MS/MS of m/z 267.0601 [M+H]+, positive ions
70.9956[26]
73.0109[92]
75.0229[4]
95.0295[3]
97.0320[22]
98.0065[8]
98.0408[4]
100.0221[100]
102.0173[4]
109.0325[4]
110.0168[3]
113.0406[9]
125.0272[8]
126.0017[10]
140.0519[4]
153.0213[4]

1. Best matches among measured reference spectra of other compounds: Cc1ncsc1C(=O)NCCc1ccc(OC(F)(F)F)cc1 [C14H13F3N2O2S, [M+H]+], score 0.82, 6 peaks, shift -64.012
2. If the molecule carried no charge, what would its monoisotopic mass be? 266.0525
3. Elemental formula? C12H11FN2O2S
4. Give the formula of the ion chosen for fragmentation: C12H12FN2O2S+
5. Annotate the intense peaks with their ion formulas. 125.0272 C6H4FNO+; 113.0406 C6H6FO+; 100.0221 C4H6NS+; 98.0408 C5H5FN+; 95.0295 C6H4F+; 75.0229 C6H3+
6. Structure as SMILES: COc1cc(NC(=O)c2scnc2C)ccc1F
7. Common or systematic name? N-(4-fluoro-3-methoxyphenyl)-4-methyl-1,3-thiazole-5-carboxamide
8. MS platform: Bruker timsTOF Pro 2
9. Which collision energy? 60 eV
10. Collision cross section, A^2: 158.9
